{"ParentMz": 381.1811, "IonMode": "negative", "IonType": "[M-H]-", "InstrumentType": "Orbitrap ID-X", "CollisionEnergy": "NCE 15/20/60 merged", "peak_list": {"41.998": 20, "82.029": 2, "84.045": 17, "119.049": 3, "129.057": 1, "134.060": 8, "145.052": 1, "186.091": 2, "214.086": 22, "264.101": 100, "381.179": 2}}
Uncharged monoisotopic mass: 382.1893. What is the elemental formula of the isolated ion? C22H25N2O4-. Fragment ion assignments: 264.101 C17H14NO2-; 214.086 C13H12NO2-; 134.060 C8H8NO-; 84.045 C4H6NO-; 41.998 CNO-. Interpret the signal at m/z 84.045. C4H6NO-. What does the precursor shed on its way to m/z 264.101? C5H11NO2. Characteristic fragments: 41.998 = cyanate. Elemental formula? C22H26N2O4. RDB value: 11. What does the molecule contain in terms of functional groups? ester; amide; methoxy; benzene ring. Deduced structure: COC(=O)CCCNC(=O)C(Cc1ccccc1)NC(=O)c1ccc(C)cc1.
